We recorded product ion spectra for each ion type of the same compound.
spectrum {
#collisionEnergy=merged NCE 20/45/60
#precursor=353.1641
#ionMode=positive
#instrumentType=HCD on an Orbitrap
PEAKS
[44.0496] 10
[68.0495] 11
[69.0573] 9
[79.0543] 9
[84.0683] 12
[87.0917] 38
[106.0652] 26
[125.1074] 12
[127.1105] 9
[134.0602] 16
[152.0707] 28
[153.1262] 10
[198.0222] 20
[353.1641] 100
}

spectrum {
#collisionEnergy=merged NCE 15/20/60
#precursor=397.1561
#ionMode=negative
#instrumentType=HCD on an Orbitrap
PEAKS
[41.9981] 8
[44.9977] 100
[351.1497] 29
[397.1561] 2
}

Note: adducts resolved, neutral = 352.1568 from 353.1641 as [M+H]+; 352.1579 from 397.1561 as [M+HCOO]-.
1. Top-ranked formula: C16H24N4O3S
2. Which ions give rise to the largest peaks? from the [M+H]+ precursor, 198.0222 C8H8NO3S+; 134.0602 C8H8NO+; 125.1074 C7H13N2+; 106.0652 C7H8N+; 87.0917 C4H11N2+
3. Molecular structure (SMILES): Cc1ccc(S(=O)(=O)N2CCC(N3CCNCC3)C2)cc1C(N)=O
